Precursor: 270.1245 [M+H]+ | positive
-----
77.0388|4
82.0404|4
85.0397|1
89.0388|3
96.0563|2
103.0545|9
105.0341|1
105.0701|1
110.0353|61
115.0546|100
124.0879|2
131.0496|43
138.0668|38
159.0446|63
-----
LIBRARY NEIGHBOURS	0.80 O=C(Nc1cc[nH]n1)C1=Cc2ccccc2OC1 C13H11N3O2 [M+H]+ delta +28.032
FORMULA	C15H15N3O2
FRAGMENTS	159.0446 C10H7O2+, 138.0668 C6H8N3O+, 131.0496 C9H7O+, 115.0546 C9H7+, 110.0353 C4H4N3O+
DIAGNOSTIC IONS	77.0388 = phenyl
RDBE	10
SMILES	CCn1nccc1NC(=O)C1=Cc2ccccc2OC1
NAME	N-(1-ethyl-1H-pyrazol-5-yl)-2H-chromene-3-carboxamide
INSTRUMENT	Bruker timsTOF Pro 2
COLLISION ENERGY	40 eV
CCS	168.0
